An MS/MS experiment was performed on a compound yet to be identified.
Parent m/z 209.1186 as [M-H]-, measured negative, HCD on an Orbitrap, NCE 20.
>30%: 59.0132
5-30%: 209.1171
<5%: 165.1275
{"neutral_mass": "210.1256", "diagnostic_ions": "59.0132 = acetate or sugar cross-ring ion", "formula": "C12H18O3", "class": "Fatty Acyls", "np_class": "Fatty acids / Octadecanoids / Jasmonic acids", "groups": "carboxylic acid; ketone", "smiles": "CCC=CCC1C(=O)CCC1CC(=O)O", "name": "Jasmonic acid", "reported_from": "Vicia faba, Arabidopsis thaliana, Lasiodiplodia theobromae, Oryza officinalis, among others"}
